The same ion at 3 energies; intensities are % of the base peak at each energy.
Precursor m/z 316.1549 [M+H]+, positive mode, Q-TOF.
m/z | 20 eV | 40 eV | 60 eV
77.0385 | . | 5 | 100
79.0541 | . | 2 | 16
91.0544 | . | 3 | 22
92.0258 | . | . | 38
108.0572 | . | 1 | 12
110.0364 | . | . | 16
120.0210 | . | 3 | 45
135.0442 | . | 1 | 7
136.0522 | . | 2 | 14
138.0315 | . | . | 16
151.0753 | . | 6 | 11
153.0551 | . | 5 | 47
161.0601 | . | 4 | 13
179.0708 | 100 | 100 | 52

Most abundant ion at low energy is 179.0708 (C10H11O3+); at high energy it is 77.0385 (C6H5+).
FRAGMENTS	179.0708 C10H11O3+, 161.0601 C10H9O2+, 153.0551 C8H9O3+, 151.0753 C9H11O2+, 138.0315 C7H6O3+, 136.0522 C8H8O2+, 120.0210 C7H4O2+, 110.0364 C6H6O2+
FORMULA	C18H21NO4
SMILES	COc1cc(CNCc2ccccc2CO)cc2c1OCCO2
